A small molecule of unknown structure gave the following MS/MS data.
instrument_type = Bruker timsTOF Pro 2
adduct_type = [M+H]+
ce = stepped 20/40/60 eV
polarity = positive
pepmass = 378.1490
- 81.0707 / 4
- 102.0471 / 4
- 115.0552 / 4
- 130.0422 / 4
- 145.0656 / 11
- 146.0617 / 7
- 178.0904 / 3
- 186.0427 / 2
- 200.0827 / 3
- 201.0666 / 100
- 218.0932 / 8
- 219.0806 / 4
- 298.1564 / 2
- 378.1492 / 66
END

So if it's [M+H]+, the molecule itself is 378.1490 - 1.0073 = 377.1417 Da.
99 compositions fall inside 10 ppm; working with C18H23N3O4S (+2.1 ppm; RDBE 9).
Taking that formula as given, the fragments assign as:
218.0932 C11H12N3O2+, loss of C7H12O2S
201.0666 C11H9N2O2+, loss of C7H15NO2S
178.0904 C7H16NO2S+, loss of C11H8N2O2
81.0707 C6H9+, loss of C12H15N3O4S
The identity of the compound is COc1cccc(-c2cc(C(=O)NC3CCC(S(C)(=O)=O)CC3)[nH]n2)c1, formula C18H23N3O4S.
